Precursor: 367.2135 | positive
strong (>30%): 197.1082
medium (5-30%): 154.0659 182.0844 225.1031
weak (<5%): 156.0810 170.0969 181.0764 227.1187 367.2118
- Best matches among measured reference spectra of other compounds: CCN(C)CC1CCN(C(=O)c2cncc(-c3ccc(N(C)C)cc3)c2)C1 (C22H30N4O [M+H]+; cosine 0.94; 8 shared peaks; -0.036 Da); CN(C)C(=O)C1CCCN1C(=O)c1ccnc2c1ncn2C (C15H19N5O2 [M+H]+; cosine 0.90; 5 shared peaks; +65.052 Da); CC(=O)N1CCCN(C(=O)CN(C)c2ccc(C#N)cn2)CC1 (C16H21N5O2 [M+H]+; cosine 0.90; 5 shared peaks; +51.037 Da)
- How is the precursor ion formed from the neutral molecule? [M+H]+
- Determine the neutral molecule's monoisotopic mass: 366.2056
- What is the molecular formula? C21H26N4O2
- Which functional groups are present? amide; aniline nitrogen; benzene ring; pyridine; piperidine
- Resolved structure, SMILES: O=C(c1cncc(-c2ccc(N(C)C)cc2)c1)N1CCCC(CC(N)=O)C1
- MS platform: Bruker timsTOF Pro 2
- CE: 40 eV
- Collision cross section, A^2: 196.0
